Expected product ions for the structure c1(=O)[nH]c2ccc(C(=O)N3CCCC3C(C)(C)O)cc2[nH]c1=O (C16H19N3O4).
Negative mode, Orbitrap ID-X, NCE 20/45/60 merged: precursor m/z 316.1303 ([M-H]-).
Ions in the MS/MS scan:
316.1303 100 C16H18N3O4-
288.1357 42 C15H18N3O3-
230.0937 16 C12H12N3O2-
228.0780 40 C12H10N3O2-
202.0622 7 C10H8N3O2-
161.0355 13 C8H5N2O2-
160.0275 4 C8H4N2O2-
148.0276 4
133.0406 38 C7H5N2O-
132.0327 23 C7H4N2O-
41.9981 3 CNO-
